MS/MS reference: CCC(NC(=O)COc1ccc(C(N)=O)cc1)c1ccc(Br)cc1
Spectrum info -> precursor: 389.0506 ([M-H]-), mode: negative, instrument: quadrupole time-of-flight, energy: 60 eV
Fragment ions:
#m/z (Th)	RelativeIntensity
93.0346	100
136.0405	69
118.0299	48
78.9199	3
Collision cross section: 182.9
